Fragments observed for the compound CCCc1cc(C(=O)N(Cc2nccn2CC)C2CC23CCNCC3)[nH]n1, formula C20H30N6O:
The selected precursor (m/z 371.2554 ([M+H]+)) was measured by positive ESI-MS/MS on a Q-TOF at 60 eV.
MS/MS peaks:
large (above 30% of base peak):
109.0768 [C6H9N2+] / 137.0716 [C7H9N2O+] / 81.0455 [C4H5N2+]
medium (5-30%):
122.0976 [C8H12N+] / 97.0770 [C5H9N2+]
small (below 5%):
107.0736 [C7H9N+] / 108.0328 / 110.0964 [C7H12N+]
